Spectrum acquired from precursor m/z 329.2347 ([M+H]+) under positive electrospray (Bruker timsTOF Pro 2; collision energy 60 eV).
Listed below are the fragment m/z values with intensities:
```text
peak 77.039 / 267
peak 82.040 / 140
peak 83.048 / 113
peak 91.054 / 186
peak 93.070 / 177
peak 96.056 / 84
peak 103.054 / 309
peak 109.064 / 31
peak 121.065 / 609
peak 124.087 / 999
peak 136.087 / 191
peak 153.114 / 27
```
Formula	C19H28N4O
Smiles	CC(NCc1nnc2n1CCCC2)c1ccc(OC(C)(C)C)cc1
